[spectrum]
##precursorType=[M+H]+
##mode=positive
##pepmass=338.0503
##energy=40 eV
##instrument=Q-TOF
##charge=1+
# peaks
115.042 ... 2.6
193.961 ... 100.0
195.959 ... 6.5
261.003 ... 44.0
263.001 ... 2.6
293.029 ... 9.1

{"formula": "C14H16BrN3O2", "smiles": "COC1CC(C(N)=O)N(Cc2cc(C#N)ccc2Br)C1"}
